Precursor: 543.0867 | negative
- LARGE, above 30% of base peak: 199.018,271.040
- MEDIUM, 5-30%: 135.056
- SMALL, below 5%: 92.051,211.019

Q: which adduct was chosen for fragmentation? [2M-H]-
What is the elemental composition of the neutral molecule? C10H12N2O5S
Fragmentation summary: 199.018 C7H7N2O3S-
Proposed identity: 3-(4-carbamoylbenzenesulfonamido)propanoic acid
Identify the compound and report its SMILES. NC(=O)c1ccc(S(=O)(=O)NCCC(=O)O)cc1
Instrument: Bruker timsTOF Pro 2
Which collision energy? stepped 20/40/60 eV
CCS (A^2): 206.3
